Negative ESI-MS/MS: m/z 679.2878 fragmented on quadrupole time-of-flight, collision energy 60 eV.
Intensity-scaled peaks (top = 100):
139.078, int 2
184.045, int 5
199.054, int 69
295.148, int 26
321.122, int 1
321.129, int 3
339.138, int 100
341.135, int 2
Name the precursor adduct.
[2M-H]-
Formula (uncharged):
C16H24N2O4S
Annotation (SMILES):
c1(S(=O)(=O)N2CCC(CCC(=O)O)CC2)cccc(N(C)C)c1
Common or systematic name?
3-{1-[3-(dimethylamino)benzenesulfonyl]piperidin-4-yl}propanoic acid
